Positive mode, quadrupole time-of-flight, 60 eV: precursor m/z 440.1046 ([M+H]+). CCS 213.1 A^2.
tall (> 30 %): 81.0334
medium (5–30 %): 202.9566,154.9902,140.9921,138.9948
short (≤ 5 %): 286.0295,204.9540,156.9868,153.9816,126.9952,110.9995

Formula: C19H22ClN3O5S
Smiles: O=C(CNC(=O)c1cc(S(=O)(=O)N2CCCCC2)ccc1Cl)NCc1ccco1
